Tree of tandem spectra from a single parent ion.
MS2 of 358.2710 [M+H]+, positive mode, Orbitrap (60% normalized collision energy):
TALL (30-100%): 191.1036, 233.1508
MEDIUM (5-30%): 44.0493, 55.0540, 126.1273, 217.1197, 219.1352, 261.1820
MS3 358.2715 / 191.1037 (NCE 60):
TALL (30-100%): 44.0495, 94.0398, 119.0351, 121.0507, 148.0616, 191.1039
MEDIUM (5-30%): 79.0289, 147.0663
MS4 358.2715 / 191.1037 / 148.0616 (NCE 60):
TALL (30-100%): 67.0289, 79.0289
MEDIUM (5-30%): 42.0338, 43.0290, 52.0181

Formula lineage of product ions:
C19H32N7+, minus C11H21N gives C8H11N6+, minus C2H5N gives C6H6N5+
Best-fit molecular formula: C19H31N7
Structure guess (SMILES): c1(N2CCN(C3CCCCC3)CC2)nc(NC(C)C)c2cnn(C)c2n1
Q: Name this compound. 6-(4-CYCLOHEXYLPIPERAZIN-1-YL)-1-METHYL-N-(PROPAN-2-YL)-1H-PYRAZOLO[3,4-D]PYRIMIDIN-4-AMINE
